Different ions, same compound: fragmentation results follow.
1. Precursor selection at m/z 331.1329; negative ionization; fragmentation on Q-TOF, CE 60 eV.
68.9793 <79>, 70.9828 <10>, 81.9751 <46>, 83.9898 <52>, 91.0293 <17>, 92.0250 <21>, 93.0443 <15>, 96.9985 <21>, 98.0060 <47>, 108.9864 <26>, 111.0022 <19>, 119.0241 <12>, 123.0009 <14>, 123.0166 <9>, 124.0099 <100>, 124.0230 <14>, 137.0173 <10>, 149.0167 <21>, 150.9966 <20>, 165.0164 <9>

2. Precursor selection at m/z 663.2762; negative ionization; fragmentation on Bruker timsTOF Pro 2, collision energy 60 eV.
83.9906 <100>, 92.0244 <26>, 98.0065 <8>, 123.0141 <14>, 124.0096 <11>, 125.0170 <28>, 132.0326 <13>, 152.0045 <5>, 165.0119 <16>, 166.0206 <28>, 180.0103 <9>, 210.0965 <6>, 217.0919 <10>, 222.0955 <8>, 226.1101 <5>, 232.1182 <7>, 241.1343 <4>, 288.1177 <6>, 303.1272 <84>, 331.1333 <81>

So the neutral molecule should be 332.1402 from 331.1329 as [M-H]-; 332.1417 from 663.2762 as [2M-H]-.
Give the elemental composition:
C15H20N6OS
Major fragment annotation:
from the [2M-H]- precursor, 331.1333 C15H19N6OS-, 166.0206 C5H4N5S-, 125.0170 C5H5N2S-, 124.0096 C5H4N2S-, 83.9906 C3H2NS-
Inferred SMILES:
CC(C)=CC1C(C(=O)NCc2nc(-c3nn[nH]n3)cs2)C1(C)C
